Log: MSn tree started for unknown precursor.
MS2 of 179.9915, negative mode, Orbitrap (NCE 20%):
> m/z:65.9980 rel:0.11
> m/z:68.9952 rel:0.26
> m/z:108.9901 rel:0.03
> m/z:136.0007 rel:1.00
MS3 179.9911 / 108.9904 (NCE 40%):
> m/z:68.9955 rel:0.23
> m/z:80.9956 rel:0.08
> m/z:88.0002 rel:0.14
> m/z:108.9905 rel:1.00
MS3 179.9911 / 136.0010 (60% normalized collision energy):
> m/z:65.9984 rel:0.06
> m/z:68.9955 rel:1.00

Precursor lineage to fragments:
C5HF3NO3-, minus CO2 gives C4HF3NO-
1. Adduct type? [M-H]-
2. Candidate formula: C5H2F3NO3
3. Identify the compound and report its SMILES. O=C(O)c1coc(C(F)(F)F)n1
